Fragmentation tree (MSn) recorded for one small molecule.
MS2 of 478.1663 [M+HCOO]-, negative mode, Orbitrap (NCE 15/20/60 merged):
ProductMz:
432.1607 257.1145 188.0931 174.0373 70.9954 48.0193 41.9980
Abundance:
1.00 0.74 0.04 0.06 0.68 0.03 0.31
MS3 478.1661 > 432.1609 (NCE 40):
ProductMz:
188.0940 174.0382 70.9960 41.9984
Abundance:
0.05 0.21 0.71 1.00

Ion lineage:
C23H24N7O3S- -(CH2O2)-> C22H22N7OS-
Formula	C22H23N7OS
Smiles	Cc1cc(C)n(-c2cc(NCCNC(=O)c3sc(-c4ccccc4)nc3C)ncn2)n1
